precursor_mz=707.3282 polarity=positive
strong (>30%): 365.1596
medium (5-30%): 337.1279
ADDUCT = [2M+Na]+
FORMULA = C18H22N4O3
FRAGMENTS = 337.1279 C16H18N4NaO3+
SMILES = CN(C)C(=O)c1cccc(CCNC(=O)c2cnn3c2OCCC3)c1
NAME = N-{2-[3-(dimethylcarbamoyl)phenyl]ethyl}-5H,6H,7H-pyrazolo[3,2-b][1,3]oxazine-3-carboxamide
INSTRUMENT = Bruker timsTOF Pro 2
COLLISION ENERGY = 60 eV
CCS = 262.0
